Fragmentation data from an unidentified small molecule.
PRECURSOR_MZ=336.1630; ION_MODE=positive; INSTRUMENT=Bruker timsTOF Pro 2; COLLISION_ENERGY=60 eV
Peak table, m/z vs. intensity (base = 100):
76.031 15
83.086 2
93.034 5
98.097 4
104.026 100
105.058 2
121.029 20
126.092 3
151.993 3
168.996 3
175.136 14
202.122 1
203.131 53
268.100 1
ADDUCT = [M+H]+
FORMULA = C18H25NO3S
SMILES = CC1CCN(C(=O)c2ccc(S(=O)(=O)C3CCCC3)cc2)CC1
